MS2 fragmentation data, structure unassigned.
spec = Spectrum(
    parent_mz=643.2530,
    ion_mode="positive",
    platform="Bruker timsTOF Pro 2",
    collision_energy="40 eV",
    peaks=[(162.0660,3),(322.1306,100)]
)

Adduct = [2M+H]+
Precursor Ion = C34H31N10O4+
Formula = C17H15N5O2
Rdbe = 13
Groups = nitrile, pyridine
Smiles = Cc1[nH]c(=O)c(C#N)c(C)c1CCc1nc(-c2ccccn2)no1
Name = 4,6-dimethyl-2-oxo-5-{2-[3-(pyridin-2-yl)-1,2,4-oxadiazol-5-yl]ethyl}-1,2-dihydropyridine-3-carbonitrile
